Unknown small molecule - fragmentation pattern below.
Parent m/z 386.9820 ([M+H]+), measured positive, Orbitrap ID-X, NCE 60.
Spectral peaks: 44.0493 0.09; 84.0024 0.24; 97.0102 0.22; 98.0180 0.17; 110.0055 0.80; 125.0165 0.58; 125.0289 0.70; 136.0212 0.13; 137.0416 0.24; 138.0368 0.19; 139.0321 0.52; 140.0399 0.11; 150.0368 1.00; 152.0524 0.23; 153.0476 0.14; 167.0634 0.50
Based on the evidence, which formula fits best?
C14H15BrN2O2S2
Functional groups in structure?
sulfonamide, benzene ring, thiophene, aryl bromide
SMILES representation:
CC(C)C(=NNS(=O)(=O)c1ccc(Br)cc1)c1cccs1
